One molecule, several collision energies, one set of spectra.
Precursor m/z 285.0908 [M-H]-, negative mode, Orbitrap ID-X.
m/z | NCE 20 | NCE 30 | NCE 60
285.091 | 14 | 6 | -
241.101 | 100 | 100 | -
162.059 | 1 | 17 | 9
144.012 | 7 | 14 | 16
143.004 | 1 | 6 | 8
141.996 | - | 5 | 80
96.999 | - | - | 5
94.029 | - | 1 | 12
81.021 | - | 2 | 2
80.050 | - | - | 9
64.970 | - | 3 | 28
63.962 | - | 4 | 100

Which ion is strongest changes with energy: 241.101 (C11H17N2O2S-) at the low end, 63.962 (O2S-) at the high end.
Q: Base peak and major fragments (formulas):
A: 241.101 C11H17N2O2S-, 162.059 C6H12NO2S-, 144.012 C5H6NO2S-, 141.996 C5H4NO2S-, 94.029 C5H4NO-, 64.970 HO2S-, 63.962 O2S-
Q: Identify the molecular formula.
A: C12H18N2O4S
Q: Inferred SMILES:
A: CC1CCCN(S(=O)(=O)c2cc(C(=O)O)n(C)c2)C1
Q: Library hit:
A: 1-METHYL-4-[(3-METHYLPIPERIDIN-1-YL)SULFONYL]-1H-PYRROLE-2-CARBOXYLIC ACID
